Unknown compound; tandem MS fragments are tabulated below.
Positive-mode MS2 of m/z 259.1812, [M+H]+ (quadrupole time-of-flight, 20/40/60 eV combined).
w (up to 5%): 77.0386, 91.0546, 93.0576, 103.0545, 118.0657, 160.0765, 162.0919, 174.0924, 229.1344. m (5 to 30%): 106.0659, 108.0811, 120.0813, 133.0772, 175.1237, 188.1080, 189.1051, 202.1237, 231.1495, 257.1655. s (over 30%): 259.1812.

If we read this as [M+H]+, the neutral should be 259.1812 - 1.0073 = 258.1739 Da.
7 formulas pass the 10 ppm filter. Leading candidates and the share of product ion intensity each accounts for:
C16H22N2O +2.8 ppm, 95%
C6H20F2N8O +4.3 ppm, 76%
C9H19FN8 +8.7 ppm, 56%
Scoring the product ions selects C16H22N2O (mass error +2.8 ppm, RDBE 7).
Main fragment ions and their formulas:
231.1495 C14H19N2O+, loss of ethylene (C2H4)
202.1237 C13H16NO+, loss of C3H7N
188.1080 C12H14NO+, loss of C4H9N
175.1237 C11H15N2+, loss of C5H8O
133.0772 C8H9N2+, loss of C8H14O
120.0813 C8H10N+, loss of C8H13NO
106.0659 C7H8N+, loss of C9H15NO
The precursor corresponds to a C16H22N2O species with structure CCCN1Cc2cccc(NC(=O)C3CCC3)c2C1.
Alternative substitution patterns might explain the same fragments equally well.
